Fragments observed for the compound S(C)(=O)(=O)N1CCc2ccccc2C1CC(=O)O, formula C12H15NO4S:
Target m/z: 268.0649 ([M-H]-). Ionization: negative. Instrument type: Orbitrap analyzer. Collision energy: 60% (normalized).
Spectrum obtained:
59.0133	3	C2H3O2-
63.9619	100	O2S-
78.9854	57	CH3O2S-
93.9963	3	CH4NO2S-
117.0704	12	C9H9-
142.0656	6	C10H8N-
